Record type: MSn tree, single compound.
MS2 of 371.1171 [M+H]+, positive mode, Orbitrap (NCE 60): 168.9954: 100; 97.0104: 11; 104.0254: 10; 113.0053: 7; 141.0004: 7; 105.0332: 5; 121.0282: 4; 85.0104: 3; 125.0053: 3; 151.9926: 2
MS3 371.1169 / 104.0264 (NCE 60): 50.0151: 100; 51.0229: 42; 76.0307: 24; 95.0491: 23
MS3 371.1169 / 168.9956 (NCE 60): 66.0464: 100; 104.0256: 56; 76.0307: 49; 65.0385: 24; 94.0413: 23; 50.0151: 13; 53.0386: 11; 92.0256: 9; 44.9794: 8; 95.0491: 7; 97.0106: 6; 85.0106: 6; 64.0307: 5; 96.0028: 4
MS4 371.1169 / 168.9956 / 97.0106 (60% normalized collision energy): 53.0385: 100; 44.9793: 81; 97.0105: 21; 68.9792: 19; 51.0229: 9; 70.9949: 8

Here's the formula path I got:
C18H19N4O3S+, minus C11H15N4O2S gives C7H4O+
C18H19N4O3S+, minus C11H14N4 gives C7H5O3S+, minus C2O3 gives C5H5S+
formula: C18H18N4O3S
smiles: CC(C)S(=O)(=O)c1ccccc1C(=O)Nc1cccc(-c2ncn[nH]2)c1
